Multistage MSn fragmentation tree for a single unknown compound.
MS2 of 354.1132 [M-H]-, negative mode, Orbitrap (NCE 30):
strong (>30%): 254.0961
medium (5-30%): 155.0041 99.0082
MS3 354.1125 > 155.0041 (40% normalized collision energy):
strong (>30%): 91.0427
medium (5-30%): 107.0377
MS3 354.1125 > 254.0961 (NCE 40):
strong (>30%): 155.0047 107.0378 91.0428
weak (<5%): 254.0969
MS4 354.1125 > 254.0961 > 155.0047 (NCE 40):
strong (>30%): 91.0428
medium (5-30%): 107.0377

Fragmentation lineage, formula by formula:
C15H20N3O5S- -(C9H15N2O3)-> C6H5NO2S-
C15H20N3O5S- -(C4H4O3)-> C11H16N3O2S- -(C5H11N2)-> C6H5NO2S-
1. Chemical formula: C15H21N3O5S
2. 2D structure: CN1CCN(S(=O)(=O)c2ccc(NC(=O)CCC(=O)O)cc2)CC1
3. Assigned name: 4-{4-[(4-methyl-1-piperazinyl)sulfonyl]anilino}-4-oxobutanoic acid
